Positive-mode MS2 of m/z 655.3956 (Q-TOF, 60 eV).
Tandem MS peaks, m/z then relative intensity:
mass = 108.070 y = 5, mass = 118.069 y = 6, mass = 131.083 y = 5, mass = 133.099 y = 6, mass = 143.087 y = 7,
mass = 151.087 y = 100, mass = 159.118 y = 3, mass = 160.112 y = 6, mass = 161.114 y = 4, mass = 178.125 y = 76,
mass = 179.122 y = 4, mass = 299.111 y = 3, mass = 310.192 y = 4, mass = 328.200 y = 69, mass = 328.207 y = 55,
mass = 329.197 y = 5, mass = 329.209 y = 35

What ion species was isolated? [2M+H]+
Elemental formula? C19H25N3O2
Double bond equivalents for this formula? 9
Functional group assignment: amide, alcohol, benzene ring, pyrrolidine, pyrazole
What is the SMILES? CC(C)(C)c1n[nH]cc1C(=O)N1CCC(CO)(c2ccccc2)C1
